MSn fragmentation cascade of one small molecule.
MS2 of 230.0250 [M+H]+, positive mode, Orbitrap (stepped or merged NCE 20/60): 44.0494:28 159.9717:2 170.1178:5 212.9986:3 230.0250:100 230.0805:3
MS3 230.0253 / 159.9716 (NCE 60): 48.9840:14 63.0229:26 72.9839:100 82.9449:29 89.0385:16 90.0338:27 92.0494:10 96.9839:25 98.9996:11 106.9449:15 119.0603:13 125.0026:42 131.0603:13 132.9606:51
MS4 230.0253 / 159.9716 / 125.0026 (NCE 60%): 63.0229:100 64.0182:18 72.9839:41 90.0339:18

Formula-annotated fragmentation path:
C9H10Cl2N3+, minus C3H6N2 gives C6H4Cl2N+, minus Cl gives C6H4ClN+
Formula	C9H9Cl2N3
Smiles	Clc1cccc(Cl)c1NC1=NCCN1
Name	clonidine
